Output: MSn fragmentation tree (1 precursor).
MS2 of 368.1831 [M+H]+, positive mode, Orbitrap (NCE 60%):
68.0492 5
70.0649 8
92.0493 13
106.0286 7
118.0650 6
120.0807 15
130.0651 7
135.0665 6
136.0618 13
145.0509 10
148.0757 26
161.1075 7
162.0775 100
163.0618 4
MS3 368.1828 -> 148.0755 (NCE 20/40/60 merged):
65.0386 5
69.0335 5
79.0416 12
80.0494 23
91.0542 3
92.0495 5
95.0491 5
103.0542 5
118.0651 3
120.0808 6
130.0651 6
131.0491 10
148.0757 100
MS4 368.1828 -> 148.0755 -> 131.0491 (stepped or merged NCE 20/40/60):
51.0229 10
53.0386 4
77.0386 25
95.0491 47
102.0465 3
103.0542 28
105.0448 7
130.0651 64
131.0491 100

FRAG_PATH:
C18H22N7O2+ -(C9H12N6O)-> C9H10NO+ -(H3N)-> C9H7O+
formula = C18H21N7O2
smiles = CC(C(=O)N(C)C1CCOC1c1cccnc1)n1cnc2c(N)ncnc21
